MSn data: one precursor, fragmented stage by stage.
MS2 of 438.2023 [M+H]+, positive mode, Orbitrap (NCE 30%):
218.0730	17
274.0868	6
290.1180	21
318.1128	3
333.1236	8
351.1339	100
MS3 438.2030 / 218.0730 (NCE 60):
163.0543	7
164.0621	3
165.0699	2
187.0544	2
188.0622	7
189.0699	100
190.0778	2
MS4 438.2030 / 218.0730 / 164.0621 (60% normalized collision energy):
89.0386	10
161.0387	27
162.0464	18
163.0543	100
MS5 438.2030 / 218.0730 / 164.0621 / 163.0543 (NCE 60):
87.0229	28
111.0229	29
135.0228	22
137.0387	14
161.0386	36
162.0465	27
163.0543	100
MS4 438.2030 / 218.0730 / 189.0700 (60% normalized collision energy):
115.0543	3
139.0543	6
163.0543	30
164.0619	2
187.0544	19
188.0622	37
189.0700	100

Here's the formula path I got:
C24H28N3O5+, minus C8H18N3O4 gives C16H10O+, minus C3H2O gives C13H8+, minus H gives C13H7+
C24H28N3O5+, minus C8H18N3O4 gives C16H10O+, minus CHO gives C15H9+
formula: C24H27N3O5
class: Benzoic acids and derivatives
smiles: CC(O)C(NC(=O)c1ccc(C#Cc2ccc(CN3CCOCC3)cc2)cc1)C(=O)NO
